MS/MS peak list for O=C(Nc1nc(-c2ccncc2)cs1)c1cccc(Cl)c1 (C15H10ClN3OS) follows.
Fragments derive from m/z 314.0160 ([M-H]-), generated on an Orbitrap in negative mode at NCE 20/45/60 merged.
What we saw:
over 30%	179.001,314.016 [C15H9ClN3OS-]
5 to 30%	57.975,175.020 [C8H5N3S-],209.977
up to 5%	41.998 [CNO-],134.007,174.013 [C8H4N3S-],202.007,287.004
